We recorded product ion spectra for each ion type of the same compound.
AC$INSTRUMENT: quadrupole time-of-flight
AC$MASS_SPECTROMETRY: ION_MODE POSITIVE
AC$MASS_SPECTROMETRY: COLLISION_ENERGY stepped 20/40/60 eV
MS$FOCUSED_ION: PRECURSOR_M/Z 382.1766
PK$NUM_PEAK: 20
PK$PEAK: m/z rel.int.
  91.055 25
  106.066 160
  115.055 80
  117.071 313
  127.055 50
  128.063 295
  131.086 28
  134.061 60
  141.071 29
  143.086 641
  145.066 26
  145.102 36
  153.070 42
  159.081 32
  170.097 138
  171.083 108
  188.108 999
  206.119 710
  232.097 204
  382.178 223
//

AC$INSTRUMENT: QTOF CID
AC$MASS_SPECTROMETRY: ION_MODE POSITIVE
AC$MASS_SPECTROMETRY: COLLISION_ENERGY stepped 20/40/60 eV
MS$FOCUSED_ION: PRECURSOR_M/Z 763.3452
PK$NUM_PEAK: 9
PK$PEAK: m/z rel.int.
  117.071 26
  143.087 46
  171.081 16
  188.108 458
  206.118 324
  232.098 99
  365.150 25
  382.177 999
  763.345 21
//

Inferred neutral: 381.1693 from 382.1766 as [M+H]+; 381.1690 from 763.3452 as [2M+H]+
FORMULA: C21H23N3O4
FRAGMENTS: from the [2M+H]+ precursor, 382.177 C21H24N3O4+, 232.098 C13H14NO3+, 206.118 C12H16NO2+, 188.108 C12H14NO+, 143.087 C11H11+
SMILES: NC(=O)c1ccc(CNC(=O)N2CCC(c3ccccc3C(=O)O)CC2)cc1
